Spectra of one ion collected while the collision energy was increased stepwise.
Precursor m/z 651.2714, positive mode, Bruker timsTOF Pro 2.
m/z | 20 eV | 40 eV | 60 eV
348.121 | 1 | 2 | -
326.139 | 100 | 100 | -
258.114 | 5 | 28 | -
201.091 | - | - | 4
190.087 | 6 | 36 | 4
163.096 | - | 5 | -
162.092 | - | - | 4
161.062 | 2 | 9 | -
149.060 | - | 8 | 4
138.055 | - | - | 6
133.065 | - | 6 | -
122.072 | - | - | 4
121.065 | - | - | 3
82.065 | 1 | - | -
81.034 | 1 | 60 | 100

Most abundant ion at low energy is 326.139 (C19H20NO4+); at high energy it is 81.034 (C5H5O+).
{"adduct": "[2M+H]+", "fragments": "326.139 C19H20NO4+; 258.114 C15H16NO3+; 190.087 C11H12NO2+; 81.034 C5H5O+", "formula": "C19H19NO4", "name": "N,N-bis[(furan-2-yl)methyl]-2-(4-methylphenoxy)acetamide", "smiles": "O(CC(=O)N(Cc1ccco1)Cc1ccco1)c1ccc(C)cc1"}
